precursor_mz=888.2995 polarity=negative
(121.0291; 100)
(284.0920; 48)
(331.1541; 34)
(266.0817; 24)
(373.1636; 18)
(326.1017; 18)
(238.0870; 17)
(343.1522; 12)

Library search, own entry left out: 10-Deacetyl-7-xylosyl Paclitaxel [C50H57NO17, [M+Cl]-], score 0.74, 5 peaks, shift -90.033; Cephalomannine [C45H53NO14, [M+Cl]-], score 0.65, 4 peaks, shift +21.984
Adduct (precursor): [M+Cl]-
Monoisotopic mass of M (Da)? 853.3310
Formula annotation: C47H51NO14
To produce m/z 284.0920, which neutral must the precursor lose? C31H37ClO10
What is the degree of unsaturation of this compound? 23
Which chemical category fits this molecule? Diterpenoids
Which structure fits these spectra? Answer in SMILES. CC(=O)OC1C(=O)C2(C)C(O)CC3OCC3(OC(C)=O)C2C(OC(=O)c2ccccc2)C2(O)CC(OC(=O)C(O)C(NC(=O)c3ccccc3)c3ccccc3)C(C)=C1C2(C)C
Name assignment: 7-Epitaxol
Q: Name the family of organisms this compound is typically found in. Taxaceae
Instrument: Orbitrap ID-X
Which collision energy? NCE 20%
